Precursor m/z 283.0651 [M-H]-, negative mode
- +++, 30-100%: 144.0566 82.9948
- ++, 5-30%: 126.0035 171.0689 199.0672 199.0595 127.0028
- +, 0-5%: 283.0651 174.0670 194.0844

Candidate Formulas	C14H12N4OS (-2.8 ppm), C8H11F3N4O4 (-3.0 ppm), C15H18Cl2O (-3.9 ppm), C12H19Cl2FO2 (-7.9 ppm); 39 CHNOPSFCl formulas within 10 ppm
Formula	C14H12N4OS
Smiles	c1cccc(-c2n[nH]c(CNC(=O)c3cccs3)n2)c1
Instrument	Bruker timsTOF Pro 2
Collision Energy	40 eV
Ccs	169.9
